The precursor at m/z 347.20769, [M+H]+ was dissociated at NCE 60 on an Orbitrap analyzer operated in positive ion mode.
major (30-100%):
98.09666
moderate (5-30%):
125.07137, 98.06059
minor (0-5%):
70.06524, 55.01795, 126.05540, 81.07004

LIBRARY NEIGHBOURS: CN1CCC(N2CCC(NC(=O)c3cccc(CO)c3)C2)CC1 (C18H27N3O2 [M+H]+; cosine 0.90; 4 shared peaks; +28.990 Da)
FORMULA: C18H26N4O3
FRAGMENTS: 125.07137 C6H9N2O+, 98.09666 C6H12N+, 98.06059 C5H8NO+
SMILES: Cc1ncnc(OCC2CCN(C(=O)C3CCC(=O)NC3)CC2)c1C
